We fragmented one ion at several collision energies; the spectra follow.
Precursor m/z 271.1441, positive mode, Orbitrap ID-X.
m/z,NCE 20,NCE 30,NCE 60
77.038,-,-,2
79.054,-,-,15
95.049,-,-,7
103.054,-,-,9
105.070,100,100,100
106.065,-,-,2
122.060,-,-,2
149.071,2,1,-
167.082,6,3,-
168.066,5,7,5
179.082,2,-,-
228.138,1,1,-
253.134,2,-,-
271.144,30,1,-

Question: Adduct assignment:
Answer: [M+H]+
Question: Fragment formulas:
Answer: 105.070 C8H9+, 79.054 C6H7+
Question: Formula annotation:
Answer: C16H18N2O2
Question: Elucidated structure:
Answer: c1ccc(CNC(=O)c2cn(C)c(C)cc2=O)c(C)c1
